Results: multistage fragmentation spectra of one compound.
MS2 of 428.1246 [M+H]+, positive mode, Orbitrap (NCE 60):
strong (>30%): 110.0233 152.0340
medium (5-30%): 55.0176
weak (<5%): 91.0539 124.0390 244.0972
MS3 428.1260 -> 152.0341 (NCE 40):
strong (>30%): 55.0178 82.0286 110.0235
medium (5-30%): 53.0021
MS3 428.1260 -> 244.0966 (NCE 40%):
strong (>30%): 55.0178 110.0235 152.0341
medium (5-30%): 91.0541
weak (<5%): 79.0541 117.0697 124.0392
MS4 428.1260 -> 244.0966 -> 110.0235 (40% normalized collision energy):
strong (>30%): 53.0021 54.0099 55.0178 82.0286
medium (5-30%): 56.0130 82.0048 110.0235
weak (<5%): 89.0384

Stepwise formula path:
C23H23ClNO5+ -(C16H17ClO2)-> C7H6NO3+
C23H23ClNO5+ -(C9H9ClO2)-> C14H14NO3+ -(C9H10O)-> C5H4NO2+
formula: C23H22ClNO5
smiles: CC(OC(=O)CCN1C(=O)C2C3C=CC(C4CC34)C2C1=O)C(=O)c1cccc(Cl)c1
